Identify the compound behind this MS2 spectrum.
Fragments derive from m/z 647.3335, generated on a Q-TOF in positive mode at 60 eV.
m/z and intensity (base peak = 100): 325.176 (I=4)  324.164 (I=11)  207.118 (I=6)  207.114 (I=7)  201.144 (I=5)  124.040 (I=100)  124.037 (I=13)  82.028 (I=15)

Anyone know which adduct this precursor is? [2M+H]+. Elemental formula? C19H21N3O2. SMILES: Cc1noc(C)c1C(=O)N1CCC(c2c[nH]c3ccccc23)CC1.
